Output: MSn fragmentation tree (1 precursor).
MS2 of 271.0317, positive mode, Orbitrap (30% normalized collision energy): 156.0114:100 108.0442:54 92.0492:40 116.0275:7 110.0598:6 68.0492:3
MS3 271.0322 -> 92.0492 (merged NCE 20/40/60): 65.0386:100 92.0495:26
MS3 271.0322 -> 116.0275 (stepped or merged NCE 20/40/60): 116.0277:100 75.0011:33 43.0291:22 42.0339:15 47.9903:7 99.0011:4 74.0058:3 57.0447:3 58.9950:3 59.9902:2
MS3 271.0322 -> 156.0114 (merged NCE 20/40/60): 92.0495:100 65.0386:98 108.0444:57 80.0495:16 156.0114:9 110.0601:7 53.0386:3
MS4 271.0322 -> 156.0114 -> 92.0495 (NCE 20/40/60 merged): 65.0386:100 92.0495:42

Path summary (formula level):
C9H11N4O2S2+ -(C3H5N3O2S2)-> C6H6N+
C9H11N4O2S2+ -(C6H5NO2S)-> C3H6N3S+
C9H11N4O2S2+ -(C3H5N3S)-> C6H6NO2S+ -(O2S)-> C6H6N+
Which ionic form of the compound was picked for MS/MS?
[M+H]+
Molecular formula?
C9H10N4O2S2
SMILES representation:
Cc1nnc(NS(=O)(=O)c2ccc(N)cc2)s1
Proper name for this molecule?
sulfamethizole
